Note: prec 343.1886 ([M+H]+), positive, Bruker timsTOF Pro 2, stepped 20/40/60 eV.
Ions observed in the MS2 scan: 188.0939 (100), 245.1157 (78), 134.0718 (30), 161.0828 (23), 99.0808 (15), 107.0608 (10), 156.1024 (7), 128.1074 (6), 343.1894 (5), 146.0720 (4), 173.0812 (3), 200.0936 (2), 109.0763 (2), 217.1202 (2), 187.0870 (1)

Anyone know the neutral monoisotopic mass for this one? 342.1804. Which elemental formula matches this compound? C17H22N6O2. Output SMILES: Cc1cc(C)n2ncc(-c3noc(CNC(=O)CC(C)(C)C)n3)c2n1.
